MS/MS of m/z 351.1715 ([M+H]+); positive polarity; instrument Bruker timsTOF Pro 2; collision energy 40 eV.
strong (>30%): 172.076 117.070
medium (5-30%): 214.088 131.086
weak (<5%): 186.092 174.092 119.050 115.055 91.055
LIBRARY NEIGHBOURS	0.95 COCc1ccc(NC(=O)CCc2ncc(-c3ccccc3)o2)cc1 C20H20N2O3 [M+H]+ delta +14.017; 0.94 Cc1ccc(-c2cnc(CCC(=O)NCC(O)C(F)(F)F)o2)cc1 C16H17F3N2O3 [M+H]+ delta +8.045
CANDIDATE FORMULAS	C21H22N2O3 (+3.4 ppm), C16H28FO5P (-4.6 ppm), C8H25Cl2FN10 (+5.0 ppm), C17H28ClFO4 (-5.1 ppm), C17H26F3O2P (+5.6 ppm); 54 CHNOPSFCl formulas within 10 ppm
FORMULA	C21H22N2O3
FRAGMENTS	214.088 C13H12NO2+; 186.092 C12H12NO+; 174.092 C11H12NO+; 172.076 C11H10NO+
DIAGNOSTIC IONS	91.055 = benzyl/tropylium
RDBE	12
GROUPS	amide; methoxy; benzene ring
SMILES	COCc1ccc(NC(=O)CCc2ncc(-c3ccc(C)cc3)o2)cc1
NAME	N-[4-(methoxymethyl)phenyl]-3-[5-(4-methylphenyl)-1,3-oxazol-2-yl]propanamide
